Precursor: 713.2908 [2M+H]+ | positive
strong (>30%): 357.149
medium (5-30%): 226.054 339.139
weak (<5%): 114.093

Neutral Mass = 356.1406
Formula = C16H24N2O5S
Fragments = 226.054 C10H12NO3S+
Groups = amide, alcohol, sulfonamide, benzene ring, piperidine
Smiles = CC(C)NS(=O)(=O)c1ccc(C(=O)N2CCC(CO)C(O)C2)cc1
Instrument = Bruker timsTOF Pro 2
Collision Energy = 40 eV
Ccs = 256.2
